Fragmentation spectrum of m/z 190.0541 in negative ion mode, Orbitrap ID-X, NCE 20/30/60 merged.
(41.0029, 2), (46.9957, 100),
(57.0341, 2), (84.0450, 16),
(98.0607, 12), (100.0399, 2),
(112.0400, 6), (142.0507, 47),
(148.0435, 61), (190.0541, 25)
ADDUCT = [M-H]-
FORMULA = C7H13NO3S
SMILES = CSCCC(NC(C)=O)C(=O)O
NAME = N-Acetyl-L-methionine
